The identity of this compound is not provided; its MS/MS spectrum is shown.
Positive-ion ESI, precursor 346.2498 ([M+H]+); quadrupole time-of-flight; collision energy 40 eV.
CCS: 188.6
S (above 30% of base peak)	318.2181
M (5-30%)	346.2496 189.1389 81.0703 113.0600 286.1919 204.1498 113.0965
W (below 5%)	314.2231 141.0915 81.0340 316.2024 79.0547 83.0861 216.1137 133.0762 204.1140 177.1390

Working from [M+H]+: M = 346.2498 - 1.0073 = 345.2425 Da.
Candidate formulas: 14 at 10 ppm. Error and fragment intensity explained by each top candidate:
C13H31N9S +0.6 ppm, 58%
C17H32FN3O3 -0.7 ppm, 21%
C18H36NO3P -2.2 ppm, 21%
C20H31N3O2 +2.6 ppm, 98%
C10H29F2N9O2 +3.8 ppm, 59%
The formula C20H31N3O2 best accounts for the observed fragments, at +2.6 ppm and RDBE 7.
Candidate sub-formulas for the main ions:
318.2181 C18H28N3O2+, loss of ethylene (C2H4)
286.1919 C17H24N3O+, loss of C3H8O
189.1389 C12H17N2+, loss of C8H15NO2
113.0600 C6H9O2+, loss of C14H23N3
81.0703 C6H9+, loss of C14H23N3O2
Annotated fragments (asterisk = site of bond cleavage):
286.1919 *C1(C(=O)NCc2ccnc(N3CCCCCC3)c2)CCC1
189.1389 *Cc1ccnc(N2CCCCCC2)c1
81.0703 *CCC1(*)CCC1
ID: COCCC1(C(=O)NCc2ccnc(N3CCCCCC3)c2)CCC1  FORMULA: C20H31N3O2
